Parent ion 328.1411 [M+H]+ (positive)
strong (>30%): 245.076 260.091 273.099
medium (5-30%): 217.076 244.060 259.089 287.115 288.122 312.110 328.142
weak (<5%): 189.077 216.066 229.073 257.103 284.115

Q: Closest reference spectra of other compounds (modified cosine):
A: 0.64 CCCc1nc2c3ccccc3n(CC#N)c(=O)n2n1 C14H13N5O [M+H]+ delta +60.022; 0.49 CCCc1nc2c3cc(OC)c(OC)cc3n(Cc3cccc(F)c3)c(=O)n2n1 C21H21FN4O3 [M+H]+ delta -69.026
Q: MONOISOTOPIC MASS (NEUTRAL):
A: 327.1331
Q: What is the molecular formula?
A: C16H17N5O3
Q: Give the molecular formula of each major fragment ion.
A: 288.122 C14H16N4O3+, 287.115 C14H15N4O3+, 273.099 C13H13N4O3+
Q: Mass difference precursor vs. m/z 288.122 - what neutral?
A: C2H2N
Q: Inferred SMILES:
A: CCCc1nc2c3cc(OC)c(OC)cc3n(CC#N)c(=O)n2n1
Q: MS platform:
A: Bruker timsTOF Pro 2
Q: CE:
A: 40 eV
Q: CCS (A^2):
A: 180.9
